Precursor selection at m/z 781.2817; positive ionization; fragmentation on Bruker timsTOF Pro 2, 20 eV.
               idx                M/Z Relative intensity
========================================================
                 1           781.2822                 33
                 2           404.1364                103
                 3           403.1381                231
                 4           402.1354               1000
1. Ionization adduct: [2M+Na]+
2. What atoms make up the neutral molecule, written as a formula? C19H25NO5S
3. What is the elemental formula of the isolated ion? C38H50N2NaO10S2+
4. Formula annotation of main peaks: 402.1354 C19H25NNaO5S+
